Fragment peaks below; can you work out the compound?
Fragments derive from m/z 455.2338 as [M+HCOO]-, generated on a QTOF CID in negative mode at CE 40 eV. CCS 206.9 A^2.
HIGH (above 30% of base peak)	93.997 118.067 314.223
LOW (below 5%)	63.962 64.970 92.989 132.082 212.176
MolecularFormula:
C20H34N4O3S
Moieties:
tertiary amine; sulfonamide; urea; benzene ring
Output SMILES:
CNS(=O)(=O)Cc1ccc(CNC(=O)NCC2(N(C)C)CCCCCC2)cc1
Give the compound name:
1-{[1-(dimethylamino)cycloheptyl]methyl}-3-({4-[(methylsulfamoyl)methyl]phenyl}methyl)urea
